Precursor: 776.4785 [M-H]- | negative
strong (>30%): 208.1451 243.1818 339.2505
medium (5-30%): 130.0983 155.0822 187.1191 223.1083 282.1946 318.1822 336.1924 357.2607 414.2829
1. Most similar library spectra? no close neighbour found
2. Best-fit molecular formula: C36H63N11O8
3. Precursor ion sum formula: C36H62N11O8-
4. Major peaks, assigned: 243.1818 C11H23N4O2-, 208.1451 C11H18N3O-, 187.1191 C7H15N4O2-
5. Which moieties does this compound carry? amide, primary amine, guanidine, furan
6. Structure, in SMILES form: CCC(C)C(NC(=O)C(CC(C)C)NC(=O)c1ccco1)C(=O)NCC(=O)NC(CCCN=C(N)N)C(=O)NC(CC(C)C)C(=O)NC(CCCN)C(N)=O
7. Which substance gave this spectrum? 2-furoyl-LIGRLO-amide
8. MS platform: Orbitrap ID-X
9. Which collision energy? NCE 45%
